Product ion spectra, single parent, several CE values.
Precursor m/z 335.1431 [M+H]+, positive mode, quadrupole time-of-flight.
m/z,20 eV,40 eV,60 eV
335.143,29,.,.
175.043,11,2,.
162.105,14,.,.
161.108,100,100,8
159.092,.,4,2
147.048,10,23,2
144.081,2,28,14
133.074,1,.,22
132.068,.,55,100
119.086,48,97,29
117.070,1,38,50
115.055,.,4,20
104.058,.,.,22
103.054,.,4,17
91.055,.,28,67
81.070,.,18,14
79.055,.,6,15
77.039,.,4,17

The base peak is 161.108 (C10H13N2+) when the collision energy is low and 132.068 (C8H8N2+) when it is high.
Propose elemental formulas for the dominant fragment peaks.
161.108 C10H13N2+; 147.048 C6H11O2S+; 132.068 C8H8N2+; 119.086 C9H11+; 117.070 C9H9+; 103.054 C8H7+; 91.055 C7H7+; 81.070 C6H9+
Anyone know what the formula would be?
C17H22N2O3S
Write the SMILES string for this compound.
C1C(Cc2nc(Cc3ccccc3CC)no2)CCCS1(=O)=O
